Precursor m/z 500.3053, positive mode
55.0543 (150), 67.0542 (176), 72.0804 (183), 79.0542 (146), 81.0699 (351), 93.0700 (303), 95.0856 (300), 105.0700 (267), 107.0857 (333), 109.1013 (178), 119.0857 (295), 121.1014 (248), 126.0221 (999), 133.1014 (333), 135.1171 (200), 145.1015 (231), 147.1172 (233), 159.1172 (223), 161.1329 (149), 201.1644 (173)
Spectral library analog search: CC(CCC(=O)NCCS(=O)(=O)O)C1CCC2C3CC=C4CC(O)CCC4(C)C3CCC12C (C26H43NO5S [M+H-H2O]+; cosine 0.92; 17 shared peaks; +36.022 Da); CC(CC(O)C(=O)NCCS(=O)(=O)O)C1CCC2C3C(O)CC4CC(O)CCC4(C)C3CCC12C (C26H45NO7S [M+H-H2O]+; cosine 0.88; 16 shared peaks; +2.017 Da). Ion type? [M+H]+. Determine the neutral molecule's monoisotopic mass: 499.2968. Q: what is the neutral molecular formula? C26H45NO6S. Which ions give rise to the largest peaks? 133.1014 C10H13+; 126.0221 C2H8NO3S+; 119.0857 C9H11+; 107.0857 C8H11+; 105.0700 C8H9+; 95.0856 C7H11+; 93.0700 C7H9+; 81.0699 C6H9+. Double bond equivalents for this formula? 5. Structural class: Steroids and steroid derivatives / Bile acids, alcohols and derivatives. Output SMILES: CC(CCC(=O)NCCS(=O)(=O)O)C1CCC2C3C(O)CC4CC(O)CCC4(C)C3CCC12C. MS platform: Orbitrap ID-X. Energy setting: 60% (normalized).
